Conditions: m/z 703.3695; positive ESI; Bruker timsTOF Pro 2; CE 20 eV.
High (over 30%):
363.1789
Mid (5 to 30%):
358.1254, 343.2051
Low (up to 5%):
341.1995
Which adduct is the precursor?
[2M+Na]+
Suggest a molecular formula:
C19H24N4O2
Give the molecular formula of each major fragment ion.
363.1789 C19H24N4NaO2+
